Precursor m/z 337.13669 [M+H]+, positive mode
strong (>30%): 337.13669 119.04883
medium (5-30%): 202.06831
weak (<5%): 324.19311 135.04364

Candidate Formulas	C20H20N2OS (-0.7 ppm), C14H22ClF5O (+4.4 ppm), C9H22F2N4O5S (+4.5 ppm); 31 CHNOPSFCl formulas within 5 ppm
Formula	C20H20N2OS
Precursor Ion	C20H21N2OS+
Smiles	Cc1ccc(C(=O)NCCc2sc(-c3ccccc3)nc2C)cc1
Instrument	Orbitrap ID-X
Collision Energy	NCE 20%
